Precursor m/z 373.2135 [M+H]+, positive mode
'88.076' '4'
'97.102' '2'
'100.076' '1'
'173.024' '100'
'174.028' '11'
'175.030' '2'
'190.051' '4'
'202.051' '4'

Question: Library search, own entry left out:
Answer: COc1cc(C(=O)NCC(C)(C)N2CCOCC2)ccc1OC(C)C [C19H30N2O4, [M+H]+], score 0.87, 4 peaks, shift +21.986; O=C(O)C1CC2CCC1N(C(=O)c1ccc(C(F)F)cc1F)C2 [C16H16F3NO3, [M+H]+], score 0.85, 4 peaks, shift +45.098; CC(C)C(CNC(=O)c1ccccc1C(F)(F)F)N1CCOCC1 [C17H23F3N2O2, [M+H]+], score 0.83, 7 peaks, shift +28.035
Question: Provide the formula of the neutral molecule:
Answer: C21H28N2O4
Question: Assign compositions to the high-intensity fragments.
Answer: 202.051 C11H8NO3+; 190.051 C10H8NO3+; 173.024 C10H5O3+; 88.076 C4H10NO+
Question: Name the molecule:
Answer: N-[3-ethyl-2-(morpholin-4-yl)pentyl]-2-oxo-2H-chromene-3-carboxamide
Question: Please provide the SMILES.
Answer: CCC(CC)C(CNC(=O)c1cc2ccccc2oc1=O)N1CCOCC1
Question: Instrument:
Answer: Bruker timsTOF Pro 2
Question: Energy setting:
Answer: 40 eV
Question: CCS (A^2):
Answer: 194.2
